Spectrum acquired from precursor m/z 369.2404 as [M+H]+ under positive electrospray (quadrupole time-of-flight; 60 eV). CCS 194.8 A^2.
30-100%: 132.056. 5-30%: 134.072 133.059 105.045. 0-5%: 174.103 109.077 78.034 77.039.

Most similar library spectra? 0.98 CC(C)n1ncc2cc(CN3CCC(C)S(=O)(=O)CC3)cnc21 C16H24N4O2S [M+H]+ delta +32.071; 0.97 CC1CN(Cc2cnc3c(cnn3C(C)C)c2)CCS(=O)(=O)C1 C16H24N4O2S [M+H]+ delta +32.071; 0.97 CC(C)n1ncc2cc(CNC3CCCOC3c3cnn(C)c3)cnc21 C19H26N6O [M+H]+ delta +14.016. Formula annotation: C20H28N6O. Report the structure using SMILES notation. CCn1cc(C2OCCCC2NCc2cnc3c(cnn3C(C)C)c2)cn1.
